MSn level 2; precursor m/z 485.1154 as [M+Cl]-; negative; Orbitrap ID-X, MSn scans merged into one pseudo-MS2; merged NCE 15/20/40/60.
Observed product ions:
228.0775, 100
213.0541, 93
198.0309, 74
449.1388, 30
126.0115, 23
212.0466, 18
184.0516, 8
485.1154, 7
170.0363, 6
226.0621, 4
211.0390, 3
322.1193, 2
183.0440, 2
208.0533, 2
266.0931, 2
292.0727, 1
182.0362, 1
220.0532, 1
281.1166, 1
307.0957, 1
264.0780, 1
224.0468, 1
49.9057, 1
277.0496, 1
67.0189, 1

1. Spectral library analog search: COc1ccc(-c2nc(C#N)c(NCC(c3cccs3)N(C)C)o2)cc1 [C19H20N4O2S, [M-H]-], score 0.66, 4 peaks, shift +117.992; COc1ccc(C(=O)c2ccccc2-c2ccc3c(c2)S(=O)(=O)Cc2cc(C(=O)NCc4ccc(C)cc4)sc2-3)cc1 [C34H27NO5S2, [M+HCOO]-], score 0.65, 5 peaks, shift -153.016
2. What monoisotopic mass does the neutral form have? 450.1459
3. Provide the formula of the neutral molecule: C24H23ClN4O3
4. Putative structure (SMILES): C1(C(=O)Nc2cccc(Cl)c2)CCN(c2c(C#N)cnc3cc(OC)c(OC)cc23)CC1
5. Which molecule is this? N-(3-CHLOROPHENYL)-1-(3-CYANO-6,7-DIMETHOXYQUINOLIN-4-YL)PIPERIDINE-4-CARBOXAMIDE
